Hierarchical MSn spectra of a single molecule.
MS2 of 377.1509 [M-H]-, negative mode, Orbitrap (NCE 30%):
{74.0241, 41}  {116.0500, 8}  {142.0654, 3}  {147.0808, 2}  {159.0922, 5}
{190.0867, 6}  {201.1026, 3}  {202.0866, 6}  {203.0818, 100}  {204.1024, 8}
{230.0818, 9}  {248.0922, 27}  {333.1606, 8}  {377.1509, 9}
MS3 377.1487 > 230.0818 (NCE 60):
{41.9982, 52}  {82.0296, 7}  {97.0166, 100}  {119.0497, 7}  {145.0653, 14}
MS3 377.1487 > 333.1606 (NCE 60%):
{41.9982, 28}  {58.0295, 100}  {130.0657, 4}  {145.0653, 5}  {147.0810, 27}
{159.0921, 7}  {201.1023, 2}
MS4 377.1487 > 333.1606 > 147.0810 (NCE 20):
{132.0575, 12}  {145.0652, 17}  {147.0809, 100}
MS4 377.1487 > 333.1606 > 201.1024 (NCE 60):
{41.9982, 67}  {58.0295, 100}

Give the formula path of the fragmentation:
C22H21N2O4- -(C9H9NO)-> C13H12NO3-
C22H21N2O4- -(CO2)-> C21H21N2O2- -(C11H10N2O)-> C10H11O-
C22H21N2O4- -(CO2)-> C21H21N2O2- -(C9H8O)-> C12H13N2O-
Question: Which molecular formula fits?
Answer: C22H22N2O4
Question: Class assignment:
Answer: Organic acids and derivatives / Carboxylic acids and derivatives
Question: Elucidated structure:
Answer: O=C(CCc1ccc2c(c1)CCO2)NC(Cc1c[nH]c2ccccc12)C(=O)O
